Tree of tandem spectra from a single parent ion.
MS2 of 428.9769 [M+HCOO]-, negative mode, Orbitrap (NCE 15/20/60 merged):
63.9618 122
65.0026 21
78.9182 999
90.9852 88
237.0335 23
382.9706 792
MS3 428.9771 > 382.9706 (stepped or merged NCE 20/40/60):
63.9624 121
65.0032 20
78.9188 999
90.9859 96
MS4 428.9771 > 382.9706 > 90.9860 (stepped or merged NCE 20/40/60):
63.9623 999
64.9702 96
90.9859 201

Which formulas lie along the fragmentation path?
C15H14BrN2O6S- -(CH2O2)-> C14H12BrN2O4S- -(C12H9BrN2O2)-> C2H3O2S-
Provide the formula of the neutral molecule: C14H13BrN2O4S. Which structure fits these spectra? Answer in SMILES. O=C(Nc1cccc(N2CCCS2(=O)=O)c1)c1ccc(Br)o1.
